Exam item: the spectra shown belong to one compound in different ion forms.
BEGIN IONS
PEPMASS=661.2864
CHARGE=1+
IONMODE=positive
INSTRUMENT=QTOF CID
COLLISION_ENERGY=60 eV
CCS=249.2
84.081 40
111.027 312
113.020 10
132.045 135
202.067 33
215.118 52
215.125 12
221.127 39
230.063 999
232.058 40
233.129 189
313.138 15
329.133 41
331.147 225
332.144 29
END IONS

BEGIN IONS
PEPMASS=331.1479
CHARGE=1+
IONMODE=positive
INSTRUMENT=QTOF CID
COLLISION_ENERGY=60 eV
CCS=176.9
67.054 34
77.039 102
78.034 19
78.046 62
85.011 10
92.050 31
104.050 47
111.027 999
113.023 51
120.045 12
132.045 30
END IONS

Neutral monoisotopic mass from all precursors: 330.1396 from 661.2864 as [2M+H]+, 330.1406 from 331.1479 as [M+H]+.
1. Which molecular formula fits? C18H22N2O2S
2. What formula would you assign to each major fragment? from the [2M+H]+ precursor, 331.147 C18H23N2O2S+, 233.129 C13H17N2O2+, 230.063 C13H12NOS+, 132.045 C8H6NO+, 111.027 C6H7S+
3. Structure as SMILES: Cc1ccc(CNc2cccc(C(=O)N3CCCC(O)C3)c2)s1
